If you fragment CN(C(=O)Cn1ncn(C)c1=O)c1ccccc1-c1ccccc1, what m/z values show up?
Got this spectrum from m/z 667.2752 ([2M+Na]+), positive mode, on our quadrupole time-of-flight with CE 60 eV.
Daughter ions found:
345.133 1.00
112.051 0.98
196.111 0.22
184.112 0.14
140.045 0.12
96.082 0.08
147.092 0.07
79.054 0.05
69.045 0.03
182.129 0.03
184.053 0.03
305.139 0.02
199.015 0.02
139.031 0.02
CCS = 244.3
